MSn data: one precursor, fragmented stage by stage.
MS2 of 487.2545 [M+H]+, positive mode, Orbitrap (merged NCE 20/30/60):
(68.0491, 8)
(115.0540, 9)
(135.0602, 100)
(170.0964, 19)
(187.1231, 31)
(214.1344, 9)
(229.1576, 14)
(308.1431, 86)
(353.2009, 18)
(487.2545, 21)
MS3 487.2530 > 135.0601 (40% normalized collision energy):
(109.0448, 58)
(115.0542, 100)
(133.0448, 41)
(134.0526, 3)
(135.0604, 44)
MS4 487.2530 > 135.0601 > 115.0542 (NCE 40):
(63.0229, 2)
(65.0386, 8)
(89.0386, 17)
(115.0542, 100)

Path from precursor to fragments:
C26H36FN4O2S+ -(C17H28N4O2S)-> C9H8F+ -(FH)-> C9H7+
1. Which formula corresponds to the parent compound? C26H35FN4O2S
2. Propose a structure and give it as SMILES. CN(C)C1CN(C2CCc3cccc(F)c32)CC1c1ccc(N2CCN(S(C)(=O)=O)CC2)cc1
